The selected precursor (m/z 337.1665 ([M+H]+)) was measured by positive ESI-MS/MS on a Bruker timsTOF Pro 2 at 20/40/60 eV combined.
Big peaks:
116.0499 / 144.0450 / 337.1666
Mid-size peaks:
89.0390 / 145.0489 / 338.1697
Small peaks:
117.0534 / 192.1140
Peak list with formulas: 192.1140 C10H14N3O+; 144.0450 C9H6NO+; 116.0499 C8H6N+; 89.0390 C7H5+. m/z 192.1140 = C10H14N3O+. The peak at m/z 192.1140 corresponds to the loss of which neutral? C9H7NO. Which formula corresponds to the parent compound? C19H20N4O2. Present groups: amide; nitrile; benzene ring; pyrrolidine. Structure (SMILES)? Cc1nnc(C23CCCC2CN(C(=O)c2ccc(C)c(C#N)c2)C3)o1.
